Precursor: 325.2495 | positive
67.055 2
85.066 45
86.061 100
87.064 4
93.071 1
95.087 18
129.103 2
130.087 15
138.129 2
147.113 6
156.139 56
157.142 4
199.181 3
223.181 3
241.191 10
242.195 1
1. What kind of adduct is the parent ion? [M+H]+
2. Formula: C18H32N2O3
3. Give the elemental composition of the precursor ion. C18H33N2O3+
4. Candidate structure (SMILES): CC(=O)N1CCN(CCOC2CCCCO2)CC12CCCCC2
5. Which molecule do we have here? 1-{4-[2-(oxan-2-yloxy)ethyl]-1,4-diazaspiro[5.5]undecan-1-yl}ethan-1-one
6. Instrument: Bruker timsTOF Pro 2
7. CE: 40 eV
8. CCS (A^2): 175.8
